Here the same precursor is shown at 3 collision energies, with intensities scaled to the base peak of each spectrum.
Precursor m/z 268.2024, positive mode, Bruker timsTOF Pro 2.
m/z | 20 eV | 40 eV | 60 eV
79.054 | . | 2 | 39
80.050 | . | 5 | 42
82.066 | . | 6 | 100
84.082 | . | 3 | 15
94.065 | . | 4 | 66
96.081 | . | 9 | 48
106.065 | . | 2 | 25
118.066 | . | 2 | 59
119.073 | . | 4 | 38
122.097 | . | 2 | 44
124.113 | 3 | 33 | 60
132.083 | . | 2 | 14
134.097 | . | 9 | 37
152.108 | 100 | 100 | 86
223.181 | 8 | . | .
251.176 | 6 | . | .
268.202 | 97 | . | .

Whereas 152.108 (C9H14NO+) is the most intense fragment under gentle conditions, 82.066 (C5H8N+) prevails under harsh ones.
Adduct: [M+H]+
Fragments: 152.108 C9H14NO+; 134.097 C9H12N+; 132.083 C9H10N+; 124.113 C8H14N+; 122.097 C8H12N+; 119.073 C8H9N+; 118.066 C8H8N+; 106.065 C7H8N+
Formula: C14H25N3O2
Name: 2-[(1-cyclopropylpiperidin-4-yl)formamido]-3-methylbutanamide
Smiles: C1(C(=O)NC(C(N)=O)C(C)C)CCN(C2CC2)CC1
